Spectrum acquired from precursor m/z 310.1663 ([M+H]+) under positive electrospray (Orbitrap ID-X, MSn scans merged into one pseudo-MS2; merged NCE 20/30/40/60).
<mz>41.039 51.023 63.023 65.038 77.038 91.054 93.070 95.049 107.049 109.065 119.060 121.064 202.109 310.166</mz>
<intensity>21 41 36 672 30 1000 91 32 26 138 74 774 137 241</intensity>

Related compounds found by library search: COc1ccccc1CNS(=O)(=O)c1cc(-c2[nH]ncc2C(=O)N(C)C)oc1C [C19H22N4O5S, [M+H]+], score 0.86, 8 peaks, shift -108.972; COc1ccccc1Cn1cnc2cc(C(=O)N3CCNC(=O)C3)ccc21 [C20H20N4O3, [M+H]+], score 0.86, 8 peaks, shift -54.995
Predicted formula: C17H19N5O
Which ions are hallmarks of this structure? 91.054 = benzyl/tropylium, 77.038 = phenyl
What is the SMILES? COc1ccccc1CNc1cc(-n2nc(C)cc2C)ncn1
